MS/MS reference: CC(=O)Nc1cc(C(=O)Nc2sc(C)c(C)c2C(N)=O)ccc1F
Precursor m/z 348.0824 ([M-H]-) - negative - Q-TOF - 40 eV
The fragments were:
major (over 30%):
153.047 [C7H6FN2O-] 152.018 310.066 132.046 285.070 [C15H13N2O2S-]
moderate (5 to 30%):
157.041 [C9H5N2O-] 201.031 124.023 [C6H6NS-] 126.038 [C6H8NS-] 175.052 [C9H7N2O2-] 152.051 118.031 125.030 195.057 [C9H8FN2O2-] 131.039
minor (up to 5%):
251.082 135.055 [C7H7N2O-] 288.059 [C14H11FN3OS-]
